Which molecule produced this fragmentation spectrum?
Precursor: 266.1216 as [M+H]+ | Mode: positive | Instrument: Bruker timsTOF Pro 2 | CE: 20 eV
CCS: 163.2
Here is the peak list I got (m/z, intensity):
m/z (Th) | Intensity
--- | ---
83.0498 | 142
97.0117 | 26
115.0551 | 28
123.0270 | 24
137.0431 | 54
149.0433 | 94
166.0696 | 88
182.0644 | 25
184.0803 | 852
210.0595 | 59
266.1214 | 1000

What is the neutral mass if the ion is [M+H]+? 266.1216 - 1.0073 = 265.1143 Da.
11 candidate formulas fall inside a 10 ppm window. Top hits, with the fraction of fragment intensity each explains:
C11H20FNO3S -1.8 ppm, 73%
C14H19NO2S +2.5 ppm, 100%
C11H17F2NO4 +6.6 ppm, 77%
C7H16FN7OS +8.4 ppm, 96%
With C14H19NO2S, the peak at m/z 210.0595 becomes C10H12NO2S+; with C7H16FN7OS it stays unassigned.
The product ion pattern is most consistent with C14H19NO2S (mass error +2.5 ppm, RDBE 6).
Product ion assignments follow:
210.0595 C10H12NO2S+, loss of C4H8
184.0803 C9H14NOS+, loss of C5H6O
166.0696 C9H12NS+, loss of C5H8O2
149.0433 C9H9S+, loss of C5H11NO2
137.0431 C8H9S+, loss of C6H11NO2
83.0498 C5H7O+, loss of C9H13NOS
Possible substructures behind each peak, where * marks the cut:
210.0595 *C(=O)N1CC(CO)C(c2ccsc2)C1
184.0803 *N1CC(CO)C(c2ccsc2)C1
166.0696 *CC1CN(*)CC1c1ccsc1
83.0498 *C(=O)C1CC1C
Compound: CC1CC1C(=O)N1CC(CO)C(c2ccsc2)C1; Formula: C14H19NO2S
